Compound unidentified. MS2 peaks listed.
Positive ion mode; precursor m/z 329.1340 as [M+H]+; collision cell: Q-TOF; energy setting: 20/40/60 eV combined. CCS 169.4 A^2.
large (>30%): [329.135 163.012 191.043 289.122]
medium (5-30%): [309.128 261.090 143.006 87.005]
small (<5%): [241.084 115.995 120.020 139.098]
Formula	C13H15F3N6O
Smiles	CCn1cc(C(=O)Nc2nnc3n2CCCC3)c(C(F)(F)F)n1
